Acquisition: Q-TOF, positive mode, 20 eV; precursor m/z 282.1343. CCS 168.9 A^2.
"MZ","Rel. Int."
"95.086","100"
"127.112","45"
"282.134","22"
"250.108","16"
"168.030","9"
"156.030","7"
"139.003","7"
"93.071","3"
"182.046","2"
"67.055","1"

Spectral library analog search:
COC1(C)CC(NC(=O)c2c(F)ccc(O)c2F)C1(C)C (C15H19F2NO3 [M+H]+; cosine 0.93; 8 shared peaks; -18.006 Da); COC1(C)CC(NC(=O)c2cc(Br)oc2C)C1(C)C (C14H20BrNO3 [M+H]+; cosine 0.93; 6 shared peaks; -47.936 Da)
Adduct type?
[M+H]+
Formulas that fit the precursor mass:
C11H20FNO6 (-1.6 ppm), C14H19NO5 (+2.5 ppm), C12H16FN5O2 (-6.3 ppm), C15H20FNOS (+7.3 ppm); 16 CHNOPSFCl formulas within 10 ppm
Which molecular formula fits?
C14H19NO5
Precursor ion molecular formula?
C14H20NO5+
Please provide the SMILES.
COC1(C)CC(NC(=O)c2ccc(C(=O)O)o2)C1(C)C
